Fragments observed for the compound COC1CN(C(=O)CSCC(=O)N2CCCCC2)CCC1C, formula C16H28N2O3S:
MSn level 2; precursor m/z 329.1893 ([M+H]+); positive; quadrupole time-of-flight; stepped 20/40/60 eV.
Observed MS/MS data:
84.081=23
86.097=9
96.081=11
98.097=84
99.081=10
128.107=14
130.069=7
130.123=8
142.069=4
142.123=50
158.064=5
172.079=59
174.076=3
200.075=45
202.078=4
216.106=39
218.103=3
244.101=41
246.098=2
329.190=100
CCS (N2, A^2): 179.0
